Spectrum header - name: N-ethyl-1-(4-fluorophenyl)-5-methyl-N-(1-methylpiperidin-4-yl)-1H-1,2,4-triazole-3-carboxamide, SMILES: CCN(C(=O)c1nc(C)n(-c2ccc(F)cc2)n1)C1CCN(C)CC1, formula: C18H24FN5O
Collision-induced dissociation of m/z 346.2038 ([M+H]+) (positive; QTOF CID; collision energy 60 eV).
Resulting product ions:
[
[70.0664]=182,
[82.0670]=52,
[83.0302]=36,
[83.0744]=54,
[95.0300]=34,
[96.0817]=74,
[98.0975]=999,
[107.0304]=27,
[135.0362]=202,
[203.0726]=51,
[204.0576]=165
]
